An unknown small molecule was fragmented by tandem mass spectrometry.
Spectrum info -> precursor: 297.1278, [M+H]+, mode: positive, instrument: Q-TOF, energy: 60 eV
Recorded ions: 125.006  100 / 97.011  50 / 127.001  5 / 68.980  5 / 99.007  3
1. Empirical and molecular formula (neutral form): C14H20N2O3S
2. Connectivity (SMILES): COCCN1CCCN(C(=O)c2cscc2C)CC1=O
